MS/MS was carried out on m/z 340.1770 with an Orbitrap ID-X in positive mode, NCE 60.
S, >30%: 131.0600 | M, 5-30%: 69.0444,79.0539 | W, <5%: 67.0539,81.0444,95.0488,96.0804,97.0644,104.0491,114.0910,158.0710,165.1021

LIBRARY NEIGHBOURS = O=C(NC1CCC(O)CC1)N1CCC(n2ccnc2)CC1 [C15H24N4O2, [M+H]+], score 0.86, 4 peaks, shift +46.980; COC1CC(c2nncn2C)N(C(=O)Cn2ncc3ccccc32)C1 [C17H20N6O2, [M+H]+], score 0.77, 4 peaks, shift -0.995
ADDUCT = [M+H]+
FORMULA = C18H21N5O2
FRAGMENTS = 131.0600 C8H7N2+, 79.0539 C6H7+, 69.0444 C3H5N2+
SMILES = O=C(Cc1c[nH]c2cccnc12)NC1CC(Cn2cccn2)CC1O
